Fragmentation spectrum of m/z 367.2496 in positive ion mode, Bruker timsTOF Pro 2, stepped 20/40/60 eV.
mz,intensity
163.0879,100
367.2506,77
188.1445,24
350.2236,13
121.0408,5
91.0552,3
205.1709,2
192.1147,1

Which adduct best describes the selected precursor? [M+H]+
From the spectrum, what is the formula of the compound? C22H30N4O
Report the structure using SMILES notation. CC1CCc2n[nH]c(C(=O)N3CCC(C(CN)c4ccccc4)CC3)c2C1
